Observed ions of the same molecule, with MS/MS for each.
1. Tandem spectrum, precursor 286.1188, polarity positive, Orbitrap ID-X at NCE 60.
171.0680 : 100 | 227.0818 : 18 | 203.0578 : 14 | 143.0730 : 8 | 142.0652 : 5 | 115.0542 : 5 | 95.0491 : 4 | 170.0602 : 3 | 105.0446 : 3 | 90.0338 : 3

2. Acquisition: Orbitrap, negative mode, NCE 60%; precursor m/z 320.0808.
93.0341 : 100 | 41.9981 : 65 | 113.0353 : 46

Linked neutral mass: 285.1115 from 286.1188 as [M+H]+; 285.1114 from 320.0808 as [M+Cl]-
Question: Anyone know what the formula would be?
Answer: C15H15N3O3
Question: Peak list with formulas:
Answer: from the [M+H]+ precursor, 227.0818 C13H11N2O2+, 171.0680 C11H9NO+, 143.0730 C10H9N+, 142.0652 C10H8N+, 95.0491 C6H7O+
Question: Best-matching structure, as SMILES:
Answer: CNC(=O)CNC(=O)c1ccnc(Oc2ccccc2)c1
